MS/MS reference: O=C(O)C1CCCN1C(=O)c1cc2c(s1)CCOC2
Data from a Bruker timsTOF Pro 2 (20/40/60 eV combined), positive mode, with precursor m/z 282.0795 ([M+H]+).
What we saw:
{65.039, 4} C5H5+,{68.980, 2},{70.065, 4} C4H8N+,{109.011, 29} C6H5S+,{137.006, 67} C7H5OS+,
{139.002, 3},{167.017, 100} C8H7O2S+,{169.014, 3},{282.080, 6} C13H16NO4S+
